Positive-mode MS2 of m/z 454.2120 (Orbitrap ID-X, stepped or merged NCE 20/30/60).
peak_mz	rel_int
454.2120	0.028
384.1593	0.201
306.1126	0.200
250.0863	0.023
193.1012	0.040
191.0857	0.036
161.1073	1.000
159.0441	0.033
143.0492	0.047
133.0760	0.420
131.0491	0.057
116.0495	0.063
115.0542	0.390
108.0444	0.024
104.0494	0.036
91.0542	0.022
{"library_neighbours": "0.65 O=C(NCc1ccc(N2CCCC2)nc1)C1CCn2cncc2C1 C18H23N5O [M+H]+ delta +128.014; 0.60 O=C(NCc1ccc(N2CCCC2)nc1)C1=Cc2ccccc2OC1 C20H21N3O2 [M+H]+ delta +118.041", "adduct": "[M+H]+", "candidate_formulas": "C28H27N3O3 (-1.1 ppm), C14H32N9O4PS (+2.6 ppm), C21H32N3O6P (+4.1 ppm); 75 CHNOPSFCl formulas within 5 ppm", "formula": "C28H27N3O3", "rdbe": "17", "groups": "imide; benzene ring", "smiles": "c1cccc(C2C3C(=O)N(c4ccc(OCC)cc4)C(=O)C3(c3ccccc3)N3CCCN23)c1"}
